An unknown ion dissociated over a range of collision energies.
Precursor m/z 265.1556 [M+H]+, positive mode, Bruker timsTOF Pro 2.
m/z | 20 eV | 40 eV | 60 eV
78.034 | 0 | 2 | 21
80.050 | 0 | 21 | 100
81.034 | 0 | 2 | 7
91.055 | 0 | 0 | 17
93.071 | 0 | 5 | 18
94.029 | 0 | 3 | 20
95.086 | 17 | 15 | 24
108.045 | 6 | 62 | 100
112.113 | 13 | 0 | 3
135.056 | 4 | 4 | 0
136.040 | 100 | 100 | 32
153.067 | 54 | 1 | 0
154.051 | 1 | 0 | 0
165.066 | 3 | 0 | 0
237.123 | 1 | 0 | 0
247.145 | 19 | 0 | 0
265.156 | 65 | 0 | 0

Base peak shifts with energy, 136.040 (C7H6NO2+) first, then 80.050 (C5H6N+) at the top of the ramp.
So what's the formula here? C14H20N2O3. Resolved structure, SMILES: O=C(NC(CO)C1CCCC1)c1ncoc1C1CC1.
